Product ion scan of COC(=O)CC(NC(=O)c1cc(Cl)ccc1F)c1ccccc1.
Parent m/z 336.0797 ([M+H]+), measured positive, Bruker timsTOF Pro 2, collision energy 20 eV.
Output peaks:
**Tall, 30-100%** 121.065 [C8H9O+]
**Medium, 5-30%** 174.012 [C7H6ClFNO+], 163.076 [C10H11O2+], 262.043 [C14H10ClFNO+], 131.049 [C9H7O+]
**Short, 0-5%** 156.986 [C7H3ClFO+]
CCS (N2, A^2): 174.5
